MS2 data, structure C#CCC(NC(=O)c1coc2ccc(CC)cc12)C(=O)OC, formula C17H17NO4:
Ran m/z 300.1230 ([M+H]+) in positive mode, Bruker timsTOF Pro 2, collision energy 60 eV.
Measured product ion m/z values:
strong (>30%): 91.0550 [C7H7+] 102.0471 [C8H6+] 115.0550 [C9H7+] 130.0419 [C9H6O+] 173.0606 [C11H9O2+]
medium (5-30%): 117.0703 [C9H9+] 158.0371 [C10H6O2+]
weak (<5%): 127.0551 [C10H7+]
Ion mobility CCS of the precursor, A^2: 166.4
